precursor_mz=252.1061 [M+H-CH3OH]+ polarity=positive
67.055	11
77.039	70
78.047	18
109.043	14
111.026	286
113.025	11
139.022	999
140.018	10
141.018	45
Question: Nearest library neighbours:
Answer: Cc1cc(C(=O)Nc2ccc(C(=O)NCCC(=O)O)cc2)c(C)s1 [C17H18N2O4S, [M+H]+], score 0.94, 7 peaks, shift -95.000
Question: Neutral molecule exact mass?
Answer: 283.1242
Question: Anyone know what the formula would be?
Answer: C14H21NO3S
Question: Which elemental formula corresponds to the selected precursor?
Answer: C13H18NO2S+
Question: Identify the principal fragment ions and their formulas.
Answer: 139.022 C7H7OS+; 111.026 C6H7S+; 77.039 C6H5+
Question: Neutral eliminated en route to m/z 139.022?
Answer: C6H11NO
Question: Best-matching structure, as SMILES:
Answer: COC(=O)C(NC(=O)c1cc(C)sc1C)C(C)(C)C
Question: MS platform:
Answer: Bruker timsTOF Pro 2
Question: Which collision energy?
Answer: 40 eV
Question: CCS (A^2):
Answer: 156.1
